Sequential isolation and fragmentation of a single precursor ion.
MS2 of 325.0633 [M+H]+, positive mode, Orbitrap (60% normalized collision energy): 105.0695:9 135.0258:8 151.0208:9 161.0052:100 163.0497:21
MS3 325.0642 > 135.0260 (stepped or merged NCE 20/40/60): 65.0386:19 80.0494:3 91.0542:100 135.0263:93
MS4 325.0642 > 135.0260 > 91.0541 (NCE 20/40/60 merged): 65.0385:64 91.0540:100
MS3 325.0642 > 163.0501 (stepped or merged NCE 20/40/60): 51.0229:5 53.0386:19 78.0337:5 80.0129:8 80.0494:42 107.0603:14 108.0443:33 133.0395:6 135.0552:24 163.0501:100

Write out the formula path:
C17H13N2O3S+ -(C9H6N2O3)-> C8H7S+ -(CS)-> C7H7+
C17H13N2O3S+ -(C9H6OS)-> C8H7N2O2+
formula: C17H12N2O3S
smiles: O=C1COc2ccc(NC(=O)c3cc4ccccc4s3)cc2N1
